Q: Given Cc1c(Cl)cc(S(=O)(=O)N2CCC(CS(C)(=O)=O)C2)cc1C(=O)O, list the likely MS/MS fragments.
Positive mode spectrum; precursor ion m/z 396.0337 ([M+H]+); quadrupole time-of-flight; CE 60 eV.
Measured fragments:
77.039:740[C6H5+] 80.050:36[C5H6N+] 82.066:240[C5H8N+] 84.081:216[C5H10N+] 89.039:879[C7H5+] 99.000:465 105.034:63[C7H5O+] 108.003:29 112.008:31 113.016:742[C6H6Cl+] 123.000:40[C7H4Cl+] 124.008:199 125.016:999[C7H6Cl+] 138.995:53[C7H4ClO+] 140.003:220 141.011:264[C7H6ClO+] 152.003:156 153.011:767[C8H6ClO+] 167.998:32 169.005:399[C8H6ClO2+]
